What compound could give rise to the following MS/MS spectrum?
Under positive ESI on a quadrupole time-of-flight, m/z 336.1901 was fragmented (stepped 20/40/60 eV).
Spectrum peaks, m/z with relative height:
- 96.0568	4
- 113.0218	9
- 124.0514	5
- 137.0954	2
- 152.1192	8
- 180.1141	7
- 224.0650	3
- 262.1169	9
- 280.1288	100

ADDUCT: [M+H]+
FORMULA: C15H24F3N3O2
GROUPS: amide; pyrazole; trifluoromethyl
SMILES: CC(C)(C)c1cc(NC(=O)COCC(F)(F)F)n(C(C)(C)C)n1
NAME: N-(1,3-di-tert-butyl-1H-pyrazol-5-yl)-2-(2,2,2-trifluoroethoxy)acetamide
